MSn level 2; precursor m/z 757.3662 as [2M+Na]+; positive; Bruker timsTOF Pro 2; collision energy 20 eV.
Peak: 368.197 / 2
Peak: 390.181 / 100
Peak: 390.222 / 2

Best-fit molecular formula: C21H25N3O3.
